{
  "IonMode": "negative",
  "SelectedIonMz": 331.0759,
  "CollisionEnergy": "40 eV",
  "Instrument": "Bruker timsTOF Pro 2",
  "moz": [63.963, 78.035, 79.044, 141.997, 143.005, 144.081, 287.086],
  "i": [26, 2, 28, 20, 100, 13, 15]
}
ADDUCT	[M-H]-
FORMULA	C16H16N2O4S
SMILES	N1(S(=O)(=O)c2cc(C(=O)O)n(C)c2)CC2(CC2)c2ccccc21
